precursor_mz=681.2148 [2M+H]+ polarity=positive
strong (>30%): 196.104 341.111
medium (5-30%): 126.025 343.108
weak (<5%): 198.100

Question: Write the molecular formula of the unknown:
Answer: C14H20N4O2S2
Question: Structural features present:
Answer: sulfonamide; pyrazole; thiazole
Question: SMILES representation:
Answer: CCCC1CCc2nc(NS(=O)(=O)c3cnn(C)c3)sc2C1
Question: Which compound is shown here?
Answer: 1-methyl-N-(6-propyl-4,5,6,7-tetrahydro-1,3-benzothiazol-2-yl)-1H-pyrazole-4-sulfonamide
Question: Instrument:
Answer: Bruker timsTOF Pro 2
Question: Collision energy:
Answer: stepped 20/40/60 eV
Question: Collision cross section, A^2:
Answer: 268.5
